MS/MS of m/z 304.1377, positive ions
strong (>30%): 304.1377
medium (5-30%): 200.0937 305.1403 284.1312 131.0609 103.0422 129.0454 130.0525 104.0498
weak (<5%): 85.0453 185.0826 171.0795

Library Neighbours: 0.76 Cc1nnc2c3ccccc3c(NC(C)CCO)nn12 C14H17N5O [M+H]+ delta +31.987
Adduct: [M+H]+
Formula: C15H15F2N5
Smiles: Cc1nnc2c3ccccc3c(NC3CCC(F)(F)C3)nn12
Instrument: Bruker timsTOF Pro 2
Collision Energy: 20/40/60 eV combined
Ccs: 168.7
